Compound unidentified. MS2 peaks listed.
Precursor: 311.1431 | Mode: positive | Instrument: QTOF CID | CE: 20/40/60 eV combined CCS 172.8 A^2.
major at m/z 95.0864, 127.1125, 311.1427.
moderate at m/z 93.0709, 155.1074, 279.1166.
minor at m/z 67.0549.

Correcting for [M+H]+, the parent compound comes out at 311.1431 - 1.0073 = 310.1358 Da.
Accurate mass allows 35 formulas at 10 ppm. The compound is C15H22N2O3S (+2.3 ppm, 6 rings plus double bonds).
Fragment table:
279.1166 C14H19N2O2S+, loss of methanol (CH4O)
155.1074 C9H15O2+, loss of C6H8N2OS
127.1125 C8H15O+, loss of C7H8N2O2S
95.0864 C7H11+, loss of C8H12N2O3S
93.0709 C7H9+, loss of C8H14N2O3S
Substructure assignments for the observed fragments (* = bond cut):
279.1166 *CCC1(C(=O)Nc2nc3c(s2)COCC3)CCCC1
155.1074 *C(=O)C1(CCOC)CCCC1
127.1125 *C1(CCOC)CCCC1
95.0864 *CCC1(*)CCCC1
Formula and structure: C15H22N2O3S; COCCC1(C(=O)Nc2nc3c(s2)COCC3)CCCC1
